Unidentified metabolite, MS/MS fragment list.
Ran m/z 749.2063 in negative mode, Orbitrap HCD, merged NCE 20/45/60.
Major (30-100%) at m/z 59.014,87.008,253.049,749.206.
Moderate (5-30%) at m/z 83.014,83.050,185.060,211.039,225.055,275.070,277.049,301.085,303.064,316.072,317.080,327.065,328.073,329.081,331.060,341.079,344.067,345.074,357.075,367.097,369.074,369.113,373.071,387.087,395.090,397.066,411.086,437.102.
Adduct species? [M-H]-
Deduce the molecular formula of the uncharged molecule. C38H38O16
Groups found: ester, ketone, phenol, alcohol, benzene ring, epoxide
Tentative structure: CC(=O)OC(C)C1C(C)(O)CC(=O)C23OC12C(=O)c1ccc(-c2ccc4c(c2O)C(O)C25OC2(C4=O)C(C(C)OC(C)=O)C(C)(O)CC5=O)c(O)c1C3O
Proper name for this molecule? Julichrome Q3-3
